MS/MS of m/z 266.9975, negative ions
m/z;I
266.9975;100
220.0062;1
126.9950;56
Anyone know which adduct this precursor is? [M-H]-
Possible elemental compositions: C9H8ClF3N2S (-0.4 ppm), C7H10ClF4O2P (+1.8 ppm), C13H10Cl2O2 (-3.8 ppm), C7H7F2N2O5P (-4.8 ppm); 21 CHNOPSFCl formulas within 5 ppm
From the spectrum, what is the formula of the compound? C13H10Cl2O2
Assign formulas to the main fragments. 126.9950 C6H4ClO-
Write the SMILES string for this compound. Oc1ccc(Cl)cc1Cc1cc(Cl)ccc1O
What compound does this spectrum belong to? Dichlorophen
Which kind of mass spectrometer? Orbitrap ID-X
Energy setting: NCE 20%
